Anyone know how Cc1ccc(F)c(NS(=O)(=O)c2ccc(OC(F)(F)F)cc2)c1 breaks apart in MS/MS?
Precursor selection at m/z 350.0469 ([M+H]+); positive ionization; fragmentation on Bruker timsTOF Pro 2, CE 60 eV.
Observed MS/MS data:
mz                  Relative intensity  label
===========================================================
80.0484             0.07
85.0512             0.02
91.0564             0.07
97.0513             0.06
104.0478            0.22                C7H6N+
124.0557            1.00                C7H7FN+
125.0652            0.55
165.9812            0.06
190.0607            0.03
